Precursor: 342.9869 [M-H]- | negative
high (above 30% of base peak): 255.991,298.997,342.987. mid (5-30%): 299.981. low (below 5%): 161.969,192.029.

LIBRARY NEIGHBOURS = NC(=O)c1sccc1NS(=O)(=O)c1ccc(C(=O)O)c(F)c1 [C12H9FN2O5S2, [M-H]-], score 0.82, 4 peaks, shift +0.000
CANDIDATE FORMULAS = C7H12F3O8PS (-0.2 ppm), C12H9FN2O5S2 (+1.4 ppm), C13H2F2N6O2S (+4.0 ppm), C9H9N6O3PS2 (+7.7 ppm); 132 CHNOPSFCl formulas within 10 ppm
FORMULA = C12H9FN2O5S2
FRAGMENTS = 299.981 C11H7FNO4S2-, 298.997 C11H8FN2O3S2-, 255.991 C10H7FNO2S2-
SMILES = NC(=O)c1sccc1NS(=O)(=O)c1cc(F)cc(C(=O)O)c1
INSTRUMENT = Bruker timsTOF Pro 2
COLLISION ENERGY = 20 eV
CCS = 167.3
